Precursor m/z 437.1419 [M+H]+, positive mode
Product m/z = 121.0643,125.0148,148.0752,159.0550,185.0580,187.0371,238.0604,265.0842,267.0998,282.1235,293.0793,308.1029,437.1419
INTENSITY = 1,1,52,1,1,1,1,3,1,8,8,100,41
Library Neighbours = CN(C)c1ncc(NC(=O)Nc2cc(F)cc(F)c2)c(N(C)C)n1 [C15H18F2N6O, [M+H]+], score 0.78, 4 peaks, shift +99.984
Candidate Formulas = C23H18F2N4O3 (-0.2 ppm), C18H30ClN2O4PS (-1.4 ppm), C19H22F5N2O2P (+1.6 ppm); 128 CHNOPSFCl formulas within 5 ppm
Formula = C23H18F2N4O3
Fragments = 308.1029 C17H14N3O3+, 293.0793 C16H11N3O3+, 282.1235 C16H16N3O2+
Smiles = COc1ccc(-n2c(C)nc3ccc(NC(=O)Nc4cc(F)ccc4F)cc3c2=O)cc1
Instrument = Orbitrap ID-X
Collision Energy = NCE 20/45/60 merged
